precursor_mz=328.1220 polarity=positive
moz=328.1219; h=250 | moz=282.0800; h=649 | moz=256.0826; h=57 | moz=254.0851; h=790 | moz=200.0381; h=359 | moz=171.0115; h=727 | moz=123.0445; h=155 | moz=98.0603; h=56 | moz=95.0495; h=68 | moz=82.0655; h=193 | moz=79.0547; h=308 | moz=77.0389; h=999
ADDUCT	[M+H]+
FORMULA	C15H21NO5S
FRAGMENTS	254.0851 C12H16NO3S+; 171.0115 C7H7O3S+; 77.0389 C6H5+
GROUPS	ester; methoxy; sulfonamide; benzene ring; piperidine
SMILES	CCOC(=O)C1CCN(S(=O)(=O)c2ccccc2OC)CC1
NAME	ethyl 1-(2-methoxybenzenesulfonyl)piperidine-4-carboxylate
INSTRUMENT	Bruker timsTOF Pro 2
COLLISION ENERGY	20/40/60 eV combined
CCS	167.7
